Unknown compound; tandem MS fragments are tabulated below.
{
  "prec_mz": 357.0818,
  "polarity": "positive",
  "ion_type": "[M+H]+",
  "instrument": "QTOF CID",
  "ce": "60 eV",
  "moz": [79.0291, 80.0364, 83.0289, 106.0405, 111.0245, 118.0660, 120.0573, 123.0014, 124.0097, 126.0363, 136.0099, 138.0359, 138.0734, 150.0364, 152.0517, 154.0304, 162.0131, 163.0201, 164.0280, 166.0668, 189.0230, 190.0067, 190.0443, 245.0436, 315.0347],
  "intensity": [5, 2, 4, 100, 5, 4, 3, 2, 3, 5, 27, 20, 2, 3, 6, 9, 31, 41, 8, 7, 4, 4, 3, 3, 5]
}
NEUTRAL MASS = 356.0743
FORMULA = C17H13FN4O2S
RDBE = 13
GROUPS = amide, benzene ring, thiazole, pyrimidine, aryl fluoride
SMILES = CC1CN(C(=O)c2cnc(-c3ncccn3)s2)c2cccc(F)c2O1
NAME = 8-fluoro-2-methyl-4-[2-(pyrimidin-2-yl)-1,3-thiazole-5-carbonyl]-3,4-dihydro-2H-1,4-benzoxazine
